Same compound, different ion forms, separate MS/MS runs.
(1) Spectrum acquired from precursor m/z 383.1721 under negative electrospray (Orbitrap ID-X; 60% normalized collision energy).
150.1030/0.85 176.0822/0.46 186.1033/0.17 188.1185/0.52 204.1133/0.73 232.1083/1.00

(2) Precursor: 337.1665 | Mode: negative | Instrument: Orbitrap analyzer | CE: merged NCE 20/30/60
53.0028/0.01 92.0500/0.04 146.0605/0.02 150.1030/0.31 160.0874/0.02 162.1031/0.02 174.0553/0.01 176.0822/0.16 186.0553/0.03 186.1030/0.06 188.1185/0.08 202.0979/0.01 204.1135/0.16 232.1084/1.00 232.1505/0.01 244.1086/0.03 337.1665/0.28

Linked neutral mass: 338.1739 from 383.1721 as [M+HCOO]-; 338.1738 from 337.1665 as [M-H]-
formula	C19H22N4O2
fragments	from the [M-H]- precursor, 232.1084 C12H14N3O2-; 204.1135 C11H14N3O-; 188.1185 C11H14N3-; 176.0822 C9H10N3O-; 150.1030 C8H12N3-
smiles	O=C(Nc1cc(C2CCCC2)[nH]n1)C1CC(=O)N(c2ccccc2)C1
